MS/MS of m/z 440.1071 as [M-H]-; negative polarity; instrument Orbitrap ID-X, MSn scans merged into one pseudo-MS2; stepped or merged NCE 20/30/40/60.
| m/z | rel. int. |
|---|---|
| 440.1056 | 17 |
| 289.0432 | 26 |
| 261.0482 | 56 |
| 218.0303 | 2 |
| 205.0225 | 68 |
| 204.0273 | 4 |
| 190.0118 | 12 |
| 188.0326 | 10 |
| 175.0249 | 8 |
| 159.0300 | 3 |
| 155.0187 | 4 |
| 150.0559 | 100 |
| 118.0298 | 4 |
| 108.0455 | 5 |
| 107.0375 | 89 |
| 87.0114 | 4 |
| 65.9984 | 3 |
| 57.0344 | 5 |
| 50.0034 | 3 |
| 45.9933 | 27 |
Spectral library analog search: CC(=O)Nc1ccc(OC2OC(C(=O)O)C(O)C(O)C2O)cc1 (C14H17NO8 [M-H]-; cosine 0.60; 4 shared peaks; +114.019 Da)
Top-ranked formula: C19H18F3N3O6
Formula, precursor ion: C19H17F3N3O6-
Any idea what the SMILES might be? CC(=O)Nc1ccc(OCC(C)(O)C(=O)Nc2ccc([N+](=O)[O-])c(C(F)(F)F)c2)cc1
Substance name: Andarine
